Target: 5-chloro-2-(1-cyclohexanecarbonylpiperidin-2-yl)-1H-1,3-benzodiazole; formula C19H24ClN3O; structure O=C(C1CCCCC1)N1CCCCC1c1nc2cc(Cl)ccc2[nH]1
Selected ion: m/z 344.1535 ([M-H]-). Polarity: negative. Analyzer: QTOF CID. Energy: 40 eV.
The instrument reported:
peak_list = [(126.0924,53),(151.0071,83),(217.0546,172),(234.0805,1000),(344.1546,135)]
